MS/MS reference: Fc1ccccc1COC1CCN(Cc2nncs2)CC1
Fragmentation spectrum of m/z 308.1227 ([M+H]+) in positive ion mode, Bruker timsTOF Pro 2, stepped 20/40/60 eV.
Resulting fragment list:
mass_to_charge = np.array([83.0303,98.0976,109.0457,112.0765,222.1294,308.1228])
h = np.array([6,14,92,3,100,4])
